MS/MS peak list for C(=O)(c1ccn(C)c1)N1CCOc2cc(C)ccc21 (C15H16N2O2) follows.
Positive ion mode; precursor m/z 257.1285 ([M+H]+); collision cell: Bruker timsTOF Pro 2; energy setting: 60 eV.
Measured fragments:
mass	77.038	79.054	80.050	91.054	93.070	105.057	108.045	120.081	133.053
height	0.09	0.03	0.33	0.07	0.03	0.03	1.00	0.05	0.04
ann	C6H5+	C6H7+	C5H6N+	C7H7+	C7H9+	C7H7N+	C6H6NO+	C8H10N+	C8H7NO+
CCS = 156.6
